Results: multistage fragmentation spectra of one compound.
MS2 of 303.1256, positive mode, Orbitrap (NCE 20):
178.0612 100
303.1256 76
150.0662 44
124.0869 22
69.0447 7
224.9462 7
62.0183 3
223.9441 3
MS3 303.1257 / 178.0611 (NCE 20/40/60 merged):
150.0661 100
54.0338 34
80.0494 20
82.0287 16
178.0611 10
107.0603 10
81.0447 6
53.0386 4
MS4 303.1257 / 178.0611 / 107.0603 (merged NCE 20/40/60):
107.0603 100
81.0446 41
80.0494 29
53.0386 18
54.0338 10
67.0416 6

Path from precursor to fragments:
C15H16FN4O2+, minus C7H8FN gives C8H8N3O2+, minus C2HNO2 gives C6H7N2+
1. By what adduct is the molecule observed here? [M+H]+
2. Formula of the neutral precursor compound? C15H15FN4O2
3. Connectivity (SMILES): Cc1ccc(F)c(N2C(=O)NC(C)(Cn3cccn3)C2=O)c1
